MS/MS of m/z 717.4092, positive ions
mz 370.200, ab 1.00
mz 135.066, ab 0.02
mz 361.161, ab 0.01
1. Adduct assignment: [2M+Na]+
2. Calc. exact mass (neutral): 347.2097
3. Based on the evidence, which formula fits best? C20H29NO4
4. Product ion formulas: 370.200 C20H29NNaO4+
5. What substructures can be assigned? amide; alcohol; benzene ring; pyrrolidine
6. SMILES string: CC(C)c1ccc(OCC(=O)N2CCCC2C2COCCC2O)cc1
7. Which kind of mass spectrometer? Bruker timsTOF Pro 2
8. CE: 60 eV
9. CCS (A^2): 266.4
